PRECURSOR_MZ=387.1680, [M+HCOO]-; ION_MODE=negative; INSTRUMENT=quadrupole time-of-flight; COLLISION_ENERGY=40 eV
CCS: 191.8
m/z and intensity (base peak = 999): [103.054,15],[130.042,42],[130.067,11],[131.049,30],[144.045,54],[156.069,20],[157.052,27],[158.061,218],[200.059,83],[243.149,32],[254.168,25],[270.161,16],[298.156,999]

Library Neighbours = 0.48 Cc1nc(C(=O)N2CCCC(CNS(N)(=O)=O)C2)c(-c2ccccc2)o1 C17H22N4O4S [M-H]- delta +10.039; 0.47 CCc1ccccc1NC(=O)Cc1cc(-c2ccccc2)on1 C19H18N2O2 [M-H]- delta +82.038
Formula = C18H22N4O3
Precursor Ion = C19H23N4O5-
Rdbe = 10
Smiles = NC(=O)N1CCCC(CNC(=O)Cc2cc(-c3ccccc3)on2)C1
